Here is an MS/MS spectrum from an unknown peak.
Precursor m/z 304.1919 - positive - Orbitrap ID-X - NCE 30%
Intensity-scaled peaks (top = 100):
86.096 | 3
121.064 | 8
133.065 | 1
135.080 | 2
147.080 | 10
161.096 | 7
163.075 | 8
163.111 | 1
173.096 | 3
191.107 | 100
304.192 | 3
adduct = [M+H]+
neutral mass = 303.1834
precursor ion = C18H26NO3+
formula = C18H25NO3
class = Benzene and substituted derivatives
smiles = COc1ccc(C2(C(=O)N3CCCCC3)CCOCC2)cc1
